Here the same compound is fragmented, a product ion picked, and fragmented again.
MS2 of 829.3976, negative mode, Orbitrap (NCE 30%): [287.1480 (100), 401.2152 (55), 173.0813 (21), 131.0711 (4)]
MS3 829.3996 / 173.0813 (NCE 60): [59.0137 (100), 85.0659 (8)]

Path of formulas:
C38H66ClO17-, minus C30H53ClO13 gives C8H13O4-
Adduct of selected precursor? [M+Cl]-
So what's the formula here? C38H66O17
SMILES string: C(=O)(OC(C(=O)OC(C(=O)OC(C(=O)OCC(O)C(O)C(O)C(O)CO)C(C)CC)C(C)CC)C(C)CC)C(OC(=O)C(OC(C)=O)C(C)CC)C(C)CC
